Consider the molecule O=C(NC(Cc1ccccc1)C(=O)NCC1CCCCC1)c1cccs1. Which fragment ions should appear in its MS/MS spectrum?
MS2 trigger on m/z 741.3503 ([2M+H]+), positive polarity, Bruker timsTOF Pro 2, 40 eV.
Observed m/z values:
strong | 114.128 [C7H16N+] 230.064 [C13H12NOS+] 258.059 [C14H12NO2S+]
